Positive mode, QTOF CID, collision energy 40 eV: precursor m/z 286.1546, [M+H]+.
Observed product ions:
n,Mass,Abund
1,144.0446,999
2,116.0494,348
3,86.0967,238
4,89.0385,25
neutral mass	285.1477
candidate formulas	C8H23N5O4S (+0.9 ppm), C16H19N3O2 (-1.4 ppm), C9H16FN9O (+4.0 ppm), C11H22F3N3S (-4.7 ppm), C10H21F2N3O4 (-9.4 ppm); 21 CHNOPSFCl formulas within 10 ppm
formula	C16H19N3O2
fragments	144.0446 C9H6NO+; 116.0494 C8H6N+; 86.0967 C5H12N+
smiles	O=C(NCC(=O)N1CCCCC1)c1cc2ccccn2c1
name	N-[2-oxo-2-(piperidin-1-yl)ethyl]indolizine-2-carboxamide
